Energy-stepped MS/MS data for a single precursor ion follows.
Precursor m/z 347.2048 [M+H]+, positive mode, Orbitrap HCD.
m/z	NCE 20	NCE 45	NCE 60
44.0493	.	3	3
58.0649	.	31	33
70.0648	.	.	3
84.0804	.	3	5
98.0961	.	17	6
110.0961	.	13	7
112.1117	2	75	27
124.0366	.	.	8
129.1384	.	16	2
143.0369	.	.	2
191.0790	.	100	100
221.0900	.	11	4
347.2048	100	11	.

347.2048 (C16H26F3N4O+) is most intense at low collision energy but is overtaken by 191.0790 (C8H10F3N2+) at high collision energy.
fragments	221.0900 C9H12F3N2O+, 191.0790 C8H10F3N2+, 129.1384 C7H17N2+, 112.1117 C7H14N+, 110.0961 C7H12N+, 98.0961 C6H12N+, 58.0649 C3H8N+
formula	C16H25F3N4O
smiles	Cc1nn(CC(F)(F)F)c(C)c1CC(=O)NCC1CCCN(C)C1
